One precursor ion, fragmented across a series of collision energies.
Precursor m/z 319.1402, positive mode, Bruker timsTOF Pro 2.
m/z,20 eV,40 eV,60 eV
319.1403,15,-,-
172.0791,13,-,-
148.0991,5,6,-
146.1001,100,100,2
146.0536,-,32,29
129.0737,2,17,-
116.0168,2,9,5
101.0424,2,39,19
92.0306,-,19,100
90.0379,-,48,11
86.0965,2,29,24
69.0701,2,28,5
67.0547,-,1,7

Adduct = [M+H]+
Fragments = 172.0791 C8H14NOS+, 146.1001 C7H16NS+, 146.0536 C5H6F2N3+, 129.0737 C7H13S+, 101.0424 C5H9S+, 90.0379 C3H8NS+, 86.0965 C5H12N+, 69.0701 C5H9+
Formula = C13H20F2N4OS
Smiles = CC(C)C1CN(C(=O)Nc2cnn(CC(F)F)c2)CCS1
